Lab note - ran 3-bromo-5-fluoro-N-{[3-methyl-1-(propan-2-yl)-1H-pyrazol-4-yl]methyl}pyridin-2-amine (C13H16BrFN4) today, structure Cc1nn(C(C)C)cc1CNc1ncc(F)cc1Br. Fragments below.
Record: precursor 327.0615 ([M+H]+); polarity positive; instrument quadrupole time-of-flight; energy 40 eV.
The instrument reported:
68.050[2]
83.061[27]
95.061[80]
123.036[3]
125.108[3]
137.108[4]
173.935[3]
190.962[27]
202.962[100]
285.014[3]
